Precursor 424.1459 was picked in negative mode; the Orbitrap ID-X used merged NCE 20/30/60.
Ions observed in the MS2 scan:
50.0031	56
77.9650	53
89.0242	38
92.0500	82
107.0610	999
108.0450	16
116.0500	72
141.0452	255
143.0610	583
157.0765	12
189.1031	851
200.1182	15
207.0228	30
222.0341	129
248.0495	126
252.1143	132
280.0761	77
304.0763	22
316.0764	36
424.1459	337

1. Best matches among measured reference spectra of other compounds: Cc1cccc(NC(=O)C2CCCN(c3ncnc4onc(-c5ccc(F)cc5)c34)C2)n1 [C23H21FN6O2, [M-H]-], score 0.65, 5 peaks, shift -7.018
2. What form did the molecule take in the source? [M-H]-
3. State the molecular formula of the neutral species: C21H23N5O3S
4. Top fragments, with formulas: 222.0341 C9H8N3O2S-; 189.1031 C11H13N2O-; 107.0610 C6H7N2-
5. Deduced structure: c1nn(-c2ccccc2)cc1S(=O)(=O)N1CCCC(C(=O)Nc2ccc(C)cn2)C1
